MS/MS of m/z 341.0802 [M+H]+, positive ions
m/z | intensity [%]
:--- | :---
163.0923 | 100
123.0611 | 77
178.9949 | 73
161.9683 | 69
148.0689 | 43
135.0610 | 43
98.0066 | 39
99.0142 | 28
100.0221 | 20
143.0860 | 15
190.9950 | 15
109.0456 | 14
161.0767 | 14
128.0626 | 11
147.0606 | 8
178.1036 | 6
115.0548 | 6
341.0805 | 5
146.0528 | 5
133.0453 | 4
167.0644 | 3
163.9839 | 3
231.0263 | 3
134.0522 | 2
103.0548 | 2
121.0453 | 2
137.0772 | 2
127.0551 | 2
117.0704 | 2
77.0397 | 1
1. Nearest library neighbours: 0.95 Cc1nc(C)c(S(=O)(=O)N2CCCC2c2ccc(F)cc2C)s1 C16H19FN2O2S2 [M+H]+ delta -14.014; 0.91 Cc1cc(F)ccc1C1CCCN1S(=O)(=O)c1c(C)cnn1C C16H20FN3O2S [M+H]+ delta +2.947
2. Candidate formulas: C10H18ClF4N2O2P (-0.4 ppm), C15H17FN2O2S2 (+4.0 ppm), C15H12ClF3N4 (+7.8 ppm); 117 CHNOPSFCl formulas within 10 ppm
3. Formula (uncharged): C15H17FN2O2S2
4. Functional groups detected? sulfonamide, benzene ring, pyrrolidine, thiazole, aryl fluoride
5. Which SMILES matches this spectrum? Cc1cc(F)ccc1C1CCCN1S(=O)(=O)c1cnc(C)s1
6. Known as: 5-{[2-(4-fluoro-2-methylphenyl)pyrrolidin-1-yl]sulfonyl}-2-methyl-1,3-thiazole
7. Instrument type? Bruker timsTOF Pro 2
8. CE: 40 eV
